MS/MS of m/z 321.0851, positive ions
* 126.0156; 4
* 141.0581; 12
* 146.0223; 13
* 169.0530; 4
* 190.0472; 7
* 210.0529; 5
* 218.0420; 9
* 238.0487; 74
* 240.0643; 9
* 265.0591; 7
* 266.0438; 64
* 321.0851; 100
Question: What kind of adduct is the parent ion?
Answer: [M+H]+
Question: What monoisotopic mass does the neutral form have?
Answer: 320.0773
Question: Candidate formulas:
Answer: C16H11F3N2O2 (+1.8 ppm), C19H10F2N2O (+5.3 ppm), C12H18Cl2N4O2 (-8.9 ppm); 80 CHNOPSFCl formulas within 10 ppm
Question: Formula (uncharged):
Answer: C16H11F3N2O2
Question: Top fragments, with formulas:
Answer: 266.0438 C13H7F3NO2+; 265.0591 C13H8F3N2O+; 240.0643 C12H9F3NO+; 238.0487 C12H7F3NO+; 146.0223 C6H3F3N+
Question: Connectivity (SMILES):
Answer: C#CCNC(=O)c1ccc(Oc2ccc(C(F)(F)F)cn2)cc1
Question: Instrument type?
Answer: Bruker timsTOF Pro 2
Question: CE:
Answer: 20/40/60 eV combined
Question: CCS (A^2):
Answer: 177.7
